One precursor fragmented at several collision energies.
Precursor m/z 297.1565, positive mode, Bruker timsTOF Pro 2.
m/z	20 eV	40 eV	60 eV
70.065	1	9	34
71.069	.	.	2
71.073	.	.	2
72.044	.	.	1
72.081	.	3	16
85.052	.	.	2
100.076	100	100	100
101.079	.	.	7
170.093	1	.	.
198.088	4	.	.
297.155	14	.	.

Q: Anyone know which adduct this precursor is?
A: [M+H]+
Q: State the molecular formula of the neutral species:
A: C13H20N4O4
Q: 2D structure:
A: Cc1noc(COC2CN(C(=O)C3COCCN3C)C2)n1
Q: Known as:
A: 4-methyl-3-{3-[(3-methyl-1,2,4-oxadiazol-5-yl)methoxy]azetidine-1-carbonyl}morpholine
